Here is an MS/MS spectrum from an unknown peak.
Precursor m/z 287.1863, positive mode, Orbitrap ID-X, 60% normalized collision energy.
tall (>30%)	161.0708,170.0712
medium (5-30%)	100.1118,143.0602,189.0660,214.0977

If [M+H]+ is correct, the neutral compound is 287.1863 - 1.0073 = 286.1790 Da.
Of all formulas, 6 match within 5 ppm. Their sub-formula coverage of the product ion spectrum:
C16H22N4O -1.2 ppm, 96%
C8H24ClFN8 -2.2 ppm, 15%
C11H22F4N4 +3.4 ppm, 3%
C9H19FN10 +4.2 ppm, 29%
Under C16H22N4O, m/z 214.0977 reads as C12H12N3O+; under C9H19FN10 it has no valid formula.
Scoring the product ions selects C16H22N4O (mass error -1.2 ppm, RDBE 8).
My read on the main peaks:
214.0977 C12H12N3O+, loss of diethylamine (C4H11N)
170.0712 C10H8N3+, loss of C6H15NO
143.0602 C9H7N2+, loss of C7H16N2O
100.1118 C6H14N+, loss of C10H9N3O
Here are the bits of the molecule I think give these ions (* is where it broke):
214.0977 *CCNC(=O)c1ccc2cc(N)ccc2n1
143.0602 *c1ccc2cc(N)ccc2n1
100.1118 *CCN(CC)CC
The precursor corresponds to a C16H22N4O species with structure N(CCN(CC)CC)C(=O)c1ccc2cc(N)ccc2n1.
